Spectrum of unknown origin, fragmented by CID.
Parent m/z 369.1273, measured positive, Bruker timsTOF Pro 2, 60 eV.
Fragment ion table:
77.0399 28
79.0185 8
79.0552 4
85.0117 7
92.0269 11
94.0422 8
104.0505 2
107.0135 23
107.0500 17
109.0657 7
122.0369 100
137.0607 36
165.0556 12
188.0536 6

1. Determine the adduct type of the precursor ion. [M+H]+
2. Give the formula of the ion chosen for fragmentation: C20H21N2O3S+
3. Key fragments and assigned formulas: 165.0556 C9H9O3+; 137.0607 C8H9O2+; 122.0369 C7H6O2+; 109.0657 C7H9O+; 107.0500 C7H7O+; 94.0422 C6H6O+; 92.0269 C6H4O+; 77.0399 C6H5+
4. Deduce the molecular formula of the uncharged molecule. C20H20N2O3S
5. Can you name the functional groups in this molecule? amide; methoxy; benzene ring; thiazole
6. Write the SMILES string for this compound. COc1cc(OC)cc(C(=O)NCCc2csc(-c3ccccc3)n2)c1
7. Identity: 3,5-dimethoxy-N-[2-(2-phenyl-1,3-thiazol-4-yl)ethyl]benzamide
